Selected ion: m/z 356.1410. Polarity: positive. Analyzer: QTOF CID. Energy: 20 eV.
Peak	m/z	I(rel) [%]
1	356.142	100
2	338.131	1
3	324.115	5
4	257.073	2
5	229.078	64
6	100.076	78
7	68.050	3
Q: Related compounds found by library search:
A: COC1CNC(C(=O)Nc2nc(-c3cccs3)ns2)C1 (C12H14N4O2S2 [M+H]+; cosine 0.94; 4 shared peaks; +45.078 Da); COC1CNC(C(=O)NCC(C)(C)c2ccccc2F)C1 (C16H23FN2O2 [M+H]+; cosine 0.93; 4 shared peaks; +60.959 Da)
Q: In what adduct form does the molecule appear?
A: [M+H]+
Q: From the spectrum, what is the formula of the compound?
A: C19H18FN3O3
Q: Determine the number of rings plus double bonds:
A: 12
Q: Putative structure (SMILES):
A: COC1CNC(C(=O)Nc2ccc3nc(-c4ccc(F)cc4)oc3c2)C1
